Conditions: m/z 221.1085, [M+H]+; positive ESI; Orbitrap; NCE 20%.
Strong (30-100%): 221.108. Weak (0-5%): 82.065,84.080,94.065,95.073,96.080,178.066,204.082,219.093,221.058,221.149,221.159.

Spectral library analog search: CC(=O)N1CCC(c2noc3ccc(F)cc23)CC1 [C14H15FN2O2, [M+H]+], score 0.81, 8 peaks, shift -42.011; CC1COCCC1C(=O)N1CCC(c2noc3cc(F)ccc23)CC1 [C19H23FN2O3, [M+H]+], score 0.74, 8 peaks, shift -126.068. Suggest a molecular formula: C12H13FN2O. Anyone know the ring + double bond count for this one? 7. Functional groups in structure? secondary amine, benzene ring, piperidine, aryl fluoride. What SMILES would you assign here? Fc1ccc2c(C3CCNCC3)noc2c1.
